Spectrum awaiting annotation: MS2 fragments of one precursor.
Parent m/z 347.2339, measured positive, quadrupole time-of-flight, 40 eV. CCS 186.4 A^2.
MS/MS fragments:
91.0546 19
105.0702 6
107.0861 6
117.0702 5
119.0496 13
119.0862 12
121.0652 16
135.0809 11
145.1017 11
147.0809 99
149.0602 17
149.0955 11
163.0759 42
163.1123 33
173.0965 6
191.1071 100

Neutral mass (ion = [M+H]+): 347.2339 - 1.0073 = 346.2266 Da.
Against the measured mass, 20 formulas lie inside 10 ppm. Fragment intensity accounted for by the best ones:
C20H30N2O3 +2.8 ppm, 97%
C25H30O -8.8 ppm, 58%
C17H32ClFN4 -9.6 ppm, 45%
In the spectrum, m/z 191.1071 is attributed to C12H15O2+ from C20H30N2O3, which C25H30O cannot reproduce.
Most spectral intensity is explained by C20H30N2O3; it sits at +2.8 ppm with RDBE 7.
Diagnostic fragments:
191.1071 C12H15O2+, loss of C8H16N2O
163.1123 C11H15O+, loss of C9H16N2O2
163.0759 C10H11O2+, loss of C10H20N2O
147.0809 C10H11O+, loss of C10H20N2O2
91.0546 C7H7+, loss of C13H24N2O3; benzyl/tropylium
Observed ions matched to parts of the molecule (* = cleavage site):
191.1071 *Cc1cc2c(cc1OCC)CC(C)O2
147.0809 *Cc1cc2c(cc1*)CC(C)O2
This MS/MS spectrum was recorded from CCOc1cc2c(cc1CN1CCC(C(=O)N(C)C)CC1)OC(C)C2, which has the formula C20H30N2O3.
